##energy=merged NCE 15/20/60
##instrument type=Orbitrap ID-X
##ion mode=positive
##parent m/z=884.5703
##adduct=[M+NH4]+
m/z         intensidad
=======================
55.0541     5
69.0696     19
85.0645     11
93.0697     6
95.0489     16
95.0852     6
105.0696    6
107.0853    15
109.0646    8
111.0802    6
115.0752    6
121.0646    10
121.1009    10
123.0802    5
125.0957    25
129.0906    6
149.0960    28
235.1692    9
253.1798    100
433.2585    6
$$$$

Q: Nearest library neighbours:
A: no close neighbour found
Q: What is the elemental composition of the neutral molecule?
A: C47H78O14
Q: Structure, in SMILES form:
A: COC1CCC(OC2CC(C3(C)CCC4(CC(O)C(C)C(C(C)C=C(C)C(=O)C(C)CC(C)C(=O)O)O4)O3)OC3(OC(C4OC(O)(CO)C(C)CC4C)CC3C)C2C)OC1C
Q: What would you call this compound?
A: Dianemycin
